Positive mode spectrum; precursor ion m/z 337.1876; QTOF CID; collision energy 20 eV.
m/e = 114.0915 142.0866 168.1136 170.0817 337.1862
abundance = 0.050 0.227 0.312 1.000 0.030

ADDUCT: [M+H]+
FORMULA: C16H24N4O4
SMILES: Cc1nc(C2CCCN(C(=O)CN3CCCCC(O)C3=O)C2)no1
